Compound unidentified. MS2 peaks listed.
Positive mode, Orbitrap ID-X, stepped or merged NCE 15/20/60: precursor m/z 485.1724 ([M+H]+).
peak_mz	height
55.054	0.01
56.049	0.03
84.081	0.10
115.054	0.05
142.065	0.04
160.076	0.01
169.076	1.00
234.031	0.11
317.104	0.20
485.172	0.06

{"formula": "C24H23F3N6S", "smiles": "Cc1c(CN2CCC(Nc3ncnc4sc(CC(F)(F)F)cc34)CC2)ccc2[nH]c(C#N)cc12"}
